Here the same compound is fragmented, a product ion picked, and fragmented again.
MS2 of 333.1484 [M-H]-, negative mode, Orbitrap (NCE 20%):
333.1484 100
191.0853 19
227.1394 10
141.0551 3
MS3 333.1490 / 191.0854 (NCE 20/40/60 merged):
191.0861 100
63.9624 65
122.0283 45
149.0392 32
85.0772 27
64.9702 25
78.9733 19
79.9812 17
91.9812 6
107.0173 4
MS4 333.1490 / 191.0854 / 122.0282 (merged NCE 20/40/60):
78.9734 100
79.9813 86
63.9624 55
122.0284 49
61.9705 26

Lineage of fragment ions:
C14H25N2O5S-, minus C7H10O3 gives C7H15N2O2S-, minus C4H7N gives C3H8NO2S-
State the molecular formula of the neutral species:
C14H26N2O5S
What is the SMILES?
O=S(=O)(CCC)N1CCN(C(=O)CC(C)(C)CC(=O)O)CC1
